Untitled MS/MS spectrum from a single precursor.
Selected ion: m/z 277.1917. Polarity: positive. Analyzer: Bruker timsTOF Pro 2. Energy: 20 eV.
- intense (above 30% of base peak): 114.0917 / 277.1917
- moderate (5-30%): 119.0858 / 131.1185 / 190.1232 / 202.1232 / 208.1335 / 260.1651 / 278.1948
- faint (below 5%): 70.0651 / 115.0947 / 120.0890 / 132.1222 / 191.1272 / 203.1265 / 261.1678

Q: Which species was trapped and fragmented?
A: [M+H]+
Q: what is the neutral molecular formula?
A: C16H24N2O2
Q: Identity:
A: 1-[2-(1-aminoethyl)morpholin-4-yl]-2-(2,5-dimethylphenyl)ethan-1-one
Q: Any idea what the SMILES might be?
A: c1cc(C)c(CC(=O)N2CCOC(C(C)N)C2)cc1C
